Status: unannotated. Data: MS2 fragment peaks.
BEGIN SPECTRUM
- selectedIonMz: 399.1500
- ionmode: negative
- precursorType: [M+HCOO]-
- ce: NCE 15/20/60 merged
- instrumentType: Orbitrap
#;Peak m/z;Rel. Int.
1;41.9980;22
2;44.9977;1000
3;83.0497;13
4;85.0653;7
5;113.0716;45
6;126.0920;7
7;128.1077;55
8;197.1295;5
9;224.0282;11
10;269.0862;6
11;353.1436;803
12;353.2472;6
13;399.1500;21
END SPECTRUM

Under [M+HCOO]-, neutral M equals 399.1500 - 44.9982 = 354.1518 Da.
Candidates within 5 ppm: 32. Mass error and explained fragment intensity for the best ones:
C11H18N10O4 +1.5 ppm, 100%
C18H24ClFN2O2 +2.2 ppm, 100%
C24H19FN2 -4.0 ppm, 100%
The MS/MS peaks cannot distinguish C18H24ClFN2O2 from C11H18N10O4. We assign C18H24ClFN2O2 (+2.2 ppm error, RDBE 7).
Product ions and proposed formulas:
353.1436 C18H23ClFN2O2-, loss of formic acid from the adduct (CH2O2)
128.1077 C7H14NO-, loss of C12H11ClFNO3
113.0716 C5H9N2O-, loss of C14H16ClFO3
Fragment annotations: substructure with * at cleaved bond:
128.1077 *N(C)CC1(O)CCCC1
Taken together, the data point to CN(CC1(O)CCCC1)C(=O)NC1CC(c2ccc(F)c(Cl)c2)C1 (C18H24ClFN2O2).
